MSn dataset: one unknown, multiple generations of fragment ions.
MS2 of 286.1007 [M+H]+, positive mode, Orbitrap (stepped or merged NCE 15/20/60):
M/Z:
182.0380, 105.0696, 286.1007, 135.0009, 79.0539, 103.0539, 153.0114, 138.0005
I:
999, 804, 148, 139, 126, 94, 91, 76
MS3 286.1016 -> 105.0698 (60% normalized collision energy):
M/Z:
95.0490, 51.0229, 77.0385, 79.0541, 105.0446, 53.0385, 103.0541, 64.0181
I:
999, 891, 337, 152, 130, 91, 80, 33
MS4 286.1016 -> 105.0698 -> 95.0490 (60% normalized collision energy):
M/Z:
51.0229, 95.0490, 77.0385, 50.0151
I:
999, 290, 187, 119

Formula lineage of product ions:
C15H16N3OS+ -(C7H7N3OS)-> C8H9+
Question: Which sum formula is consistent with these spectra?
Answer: C15H15N3OS
Question: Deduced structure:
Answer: CC(NCc1nc(=O)c2sccc2[nH]1)c1ccccc1
